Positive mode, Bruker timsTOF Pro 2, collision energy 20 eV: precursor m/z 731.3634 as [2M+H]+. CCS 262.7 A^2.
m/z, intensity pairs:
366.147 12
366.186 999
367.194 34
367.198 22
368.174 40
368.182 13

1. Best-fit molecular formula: C18H27N3O3S
